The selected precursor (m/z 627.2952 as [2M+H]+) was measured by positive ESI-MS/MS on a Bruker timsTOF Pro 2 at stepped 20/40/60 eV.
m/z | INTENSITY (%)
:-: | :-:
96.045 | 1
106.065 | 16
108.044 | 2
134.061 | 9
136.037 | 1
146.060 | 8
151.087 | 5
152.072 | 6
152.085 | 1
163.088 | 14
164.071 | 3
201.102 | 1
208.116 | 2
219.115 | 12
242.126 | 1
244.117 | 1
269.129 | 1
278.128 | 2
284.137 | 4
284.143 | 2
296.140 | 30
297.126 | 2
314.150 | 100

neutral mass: 313.1426
formula: C17H19N3O3
fragments: 314.150 C17H20N3O3+, 296.140 C17H18N3O2+, 106.065 C7H8N+
rdbe: 10
smiles: Cc1cnc(C(=O)NC2CCOC2c2ccc(=O)[nH]c2)cc1C
name: rac-4,5-dimethyl-N-[(2R,3S)-2-(6-oxo-1,6-dihydropyridin-3-yl)oxolan-3-yl]pyridine-2-carboxamide
